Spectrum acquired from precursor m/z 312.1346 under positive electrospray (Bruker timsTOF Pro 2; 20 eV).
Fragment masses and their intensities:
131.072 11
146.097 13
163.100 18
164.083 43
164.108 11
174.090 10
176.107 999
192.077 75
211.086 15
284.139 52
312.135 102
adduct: [M+H]+
neutral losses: CO (carbon monoxide) to 284.139
formula: C17H17N3O3
smiles: C1C(c2ccccc2)OCCN1Cc1nc(-c2ccoc2)no1
